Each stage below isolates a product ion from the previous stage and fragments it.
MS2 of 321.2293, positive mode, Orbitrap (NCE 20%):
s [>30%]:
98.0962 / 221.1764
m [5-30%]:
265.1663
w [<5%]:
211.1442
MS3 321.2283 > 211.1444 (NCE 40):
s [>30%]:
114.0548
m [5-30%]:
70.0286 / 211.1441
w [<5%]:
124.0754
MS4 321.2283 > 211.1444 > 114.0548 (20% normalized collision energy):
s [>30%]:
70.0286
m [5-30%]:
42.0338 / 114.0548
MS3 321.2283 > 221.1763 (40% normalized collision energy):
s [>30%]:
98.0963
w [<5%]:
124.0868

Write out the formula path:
C17H29N4O2+ -(C6H10N2)-> C11H19N2O2+ -(C6H11N)-> C5H8NO2+
C17H29N4O2+ -(C5H8O2)-> C12H21N4+
1. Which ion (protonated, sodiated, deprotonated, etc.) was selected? [M+H]+
2. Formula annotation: C17H28N4O2
3. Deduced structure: Cc1cnc(N(C)CC2CCN(C(=O)OC(C)(C)C)CC2)nc1
